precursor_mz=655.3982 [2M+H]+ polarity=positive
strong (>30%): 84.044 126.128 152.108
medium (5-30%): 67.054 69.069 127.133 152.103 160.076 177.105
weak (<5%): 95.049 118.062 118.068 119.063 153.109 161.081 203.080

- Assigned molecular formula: C19H25N3O2
- Can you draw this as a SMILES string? O=C1CC(CNC(=O)N(C2CCCC2)C2CC2)c2ccccc2N1
- Identify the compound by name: 3-cyclopentyl-3-cyclopropyl-1-[(2-oxo-1,2,3,4-tetrahydroquinolin-4-yl)methyl]urea
- Which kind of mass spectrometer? Bruker timsTOF Pro 2
- Collision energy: 60 eV
- Collision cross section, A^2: 255.7
